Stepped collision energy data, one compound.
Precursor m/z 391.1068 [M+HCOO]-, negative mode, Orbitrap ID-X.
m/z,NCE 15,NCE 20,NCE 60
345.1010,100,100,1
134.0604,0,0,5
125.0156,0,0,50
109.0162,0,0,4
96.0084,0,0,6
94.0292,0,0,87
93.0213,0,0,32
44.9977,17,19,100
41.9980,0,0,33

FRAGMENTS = 345.1010 C18H18ClN2O3-; 94.0292 C5H4NO-; 41.9980 CNO-
FORMULA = C18H19ClN2O3
SMILES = O=C(NCCc1ccc(Cl)cc1)c1ccnc(OC2CCOC2)c1
